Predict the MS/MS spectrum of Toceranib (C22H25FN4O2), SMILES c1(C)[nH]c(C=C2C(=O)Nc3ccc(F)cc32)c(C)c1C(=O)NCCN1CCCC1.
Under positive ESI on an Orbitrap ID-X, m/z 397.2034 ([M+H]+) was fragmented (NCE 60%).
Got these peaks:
	70.065 <6> "C4H8N+"
	98.096 <17> "C6H12N+"
	114.091 <19>
	189.046 <7>
	210.072 <6> "C14H9FN+"
	214.067 <11>
	227.098 <8> "C14H12FN2+"
	237.083 <6> "C15H10FN2+"
	238.067 <30> "C15H9FNO+"
	240.070 <5> "C14H9FN2O+"
	254.109 <5> "C15H13FN3+"
	255.093 <28> "C15H12FN2O+"
	282.105 <7> "C16H13FN3O+"
	283.089 <100> "C16H12FN2O2+"
	326.131 <5> "C18H17FN3O2+"
